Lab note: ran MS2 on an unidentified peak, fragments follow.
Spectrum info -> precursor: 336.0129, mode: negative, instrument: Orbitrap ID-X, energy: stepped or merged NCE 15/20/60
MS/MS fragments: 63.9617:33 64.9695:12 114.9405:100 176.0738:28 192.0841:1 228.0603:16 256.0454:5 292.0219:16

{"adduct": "[M-H]-", "neutral_mass": "337.0209", "precursor_ion": "C12H15ClNO4S2-", "fragments": "176.0738 C7H14NO2S-, 114.9405 C4ClS-, 63.9617 O2S-", "formula": "C12H16ClNO4S2", "rdbe": "5", "groups": "carboxylic acid, sulfonamide, piperidine, thiophene, aryl chloride", "smiles": "CC1CC(C)CN(S(=O)(=O)c2cc(C(=O)O)c(Cl)s2)C1"}
